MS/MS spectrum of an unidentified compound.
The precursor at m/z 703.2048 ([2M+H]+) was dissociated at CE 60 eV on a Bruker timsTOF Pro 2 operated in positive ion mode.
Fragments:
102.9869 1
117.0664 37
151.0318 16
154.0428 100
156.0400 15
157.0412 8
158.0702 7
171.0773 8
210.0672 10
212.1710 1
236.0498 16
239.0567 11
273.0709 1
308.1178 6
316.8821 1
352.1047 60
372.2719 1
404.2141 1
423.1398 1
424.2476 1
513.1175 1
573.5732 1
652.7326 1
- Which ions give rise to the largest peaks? 210.0672 C11H13ClNO+; 171.0773 C7H11N2O3+; 154.0428 C8H9ClN+; 151.0318 C9H8Cl+; 117.0664 C4H9N2O2+
- Predicted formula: C16H18ClN3O4
- Total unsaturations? 9
- Give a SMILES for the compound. CN1C(=O)CC(C(=O)NCC2COC(=O)N2)C1c1cccc(Cl)c1
